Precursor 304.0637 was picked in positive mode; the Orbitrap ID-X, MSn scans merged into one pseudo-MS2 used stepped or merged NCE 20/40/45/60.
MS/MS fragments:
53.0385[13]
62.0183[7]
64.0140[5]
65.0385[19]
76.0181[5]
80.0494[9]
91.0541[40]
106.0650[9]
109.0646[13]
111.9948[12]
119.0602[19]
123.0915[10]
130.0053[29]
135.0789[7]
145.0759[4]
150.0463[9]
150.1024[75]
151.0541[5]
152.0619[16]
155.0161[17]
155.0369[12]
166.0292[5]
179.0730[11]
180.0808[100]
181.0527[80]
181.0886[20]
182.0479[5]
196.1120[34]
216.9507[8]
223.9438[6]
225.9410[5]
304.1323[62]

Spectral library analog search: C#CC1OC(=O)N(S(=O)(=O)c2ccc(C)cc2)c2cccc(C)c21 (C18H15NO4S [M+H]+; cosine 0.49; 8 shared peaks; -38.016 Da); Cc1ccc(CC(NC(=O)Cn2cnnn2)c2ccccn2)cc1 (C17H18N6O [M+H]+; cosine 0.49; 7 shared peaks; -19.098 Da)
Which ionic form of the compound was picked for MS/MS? [M+H]+
Monoisotopic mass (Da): 303.0565
Formula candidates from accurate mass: C15H13NO4S (-0.3 ppm), C12H11F2NO6 (+3.2 ppm), C8H16ClFN3O4P (+4.4 ppm), C7H13Cl2F2N7 (-4.4 ppm), C8H10FN7O3S (+4.7 ppm); 29 CHNOPSFCl formulas within 5 ppm
Neutral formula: C15H13NO4S
Can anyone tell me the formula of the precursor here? C15H14NO4S+
What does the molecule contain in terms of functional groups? sulfonamide; carbamate; benzene ring
Any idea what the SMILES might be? Cc1ccc(S(=O)(=O)N2C(=O)OCc3ccccc32)cc1
